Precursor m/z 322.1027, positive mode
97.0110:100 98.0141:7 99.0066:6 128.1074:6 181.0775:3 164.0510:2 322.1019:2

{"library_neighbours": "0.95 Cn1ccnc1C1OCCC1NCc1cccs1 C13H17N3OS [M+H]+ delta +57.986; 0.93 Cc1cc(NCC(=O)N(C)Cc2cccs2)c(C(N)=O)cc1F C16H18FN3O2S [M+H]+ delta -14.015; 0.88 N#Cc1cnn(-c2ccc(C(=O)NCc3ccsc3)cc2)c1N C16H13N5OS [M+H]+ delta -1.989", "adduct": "[M+H]+", "neutral_mass": "321.0947", "formula": "C15H16FN3O2S", "precursor_ion": "C15H17FN3O2S+", "fragments": "181.0775 C9H10FN2O+; 97.0110 C5H5S+", "name": "3-fluoro-4-methyl-5-[({[(thiophen-2-yl)methyl]carbamoyl}methyl)amino]benzamide", "smiles": "Cc1c(F)cc(C(N)=O)cc1NCC(=O)NCc1cccs1", "instrument": "Bruker timsTOF Pro 2", "collision_energy": "20 eV", "ccs": "174.9"}
